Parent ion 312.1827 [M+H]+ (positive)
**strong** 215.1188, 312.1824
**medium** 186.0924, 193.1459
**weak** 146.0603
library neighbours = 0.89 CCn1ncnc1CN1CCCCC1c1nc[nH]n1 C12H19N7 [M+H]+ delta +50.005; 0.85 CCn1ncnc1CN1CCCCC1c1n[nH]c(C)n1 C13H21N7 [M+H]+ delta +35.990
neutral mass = 311.1746
formula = C17H21N5O
fragments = 215.1188 C13H15N2O+, 193.1459 C10H17N4+, 186.0924 C12H12NO+
smiles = CCn1ncnc1CN1CCCC(c2nc3ccccc3o2)C1
instrument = Bruker timsTOF Pro 2
collision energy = 20 eV
ccs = 169.7
